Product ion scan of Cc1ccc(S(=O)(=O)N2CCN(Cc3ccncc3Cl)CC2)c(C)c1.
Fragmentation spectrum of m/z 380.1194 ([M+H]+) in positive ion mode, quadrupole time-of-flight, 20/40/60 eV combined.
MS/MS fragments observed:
90.034=4(C6H4N+) 97.076=3(C5H9N2+) 105.070=10(C8H9+) 119.061=4(C7H7N2+) 126.011=43(C6H5ClN+) 133.076=5(C8H9N2+) 145.077=3(C9H9N2+) 169.053=100(C8H10ClN2+) 176.119=57(C10H14N3+) 181.053=3(C9H10ClN2+) 210.080=7(C10H13ClN3+) 211.087=10 267.117=7(C13H19N2O2S+) 380.120=98(C18H23ClN3O2S+)
Collision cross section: 187.2
